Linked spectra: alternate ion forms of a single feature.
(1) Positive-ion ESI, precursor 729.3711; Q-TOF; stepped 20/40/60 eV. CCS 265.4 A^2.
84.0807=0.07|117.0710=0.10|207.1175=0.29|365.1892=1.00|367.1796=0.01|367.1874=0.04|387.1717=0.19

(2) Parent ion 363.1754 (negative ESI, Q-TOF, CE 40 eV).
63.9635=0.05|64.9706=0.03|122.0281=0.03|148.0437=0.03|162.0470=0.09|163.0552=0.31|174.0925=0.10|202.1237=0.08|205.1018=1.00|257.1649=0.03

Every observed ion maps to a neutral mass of 364.1819 from 729.3711 as [2M+H]+, 364.1827 from 363.1754 as [M-H]-.
1. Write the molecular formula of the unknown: C19H28N2O3S
2. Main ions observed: from the [2M+H]+ precursor, 365.1892 C19H29N2O3S+; 117.0710 C9H9+; 84.0807 C5H10N+
3. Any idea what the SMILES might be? CCCS(=O)(=O)NC1CCN(C(=O)CC2CCc3ccccc32)CC1
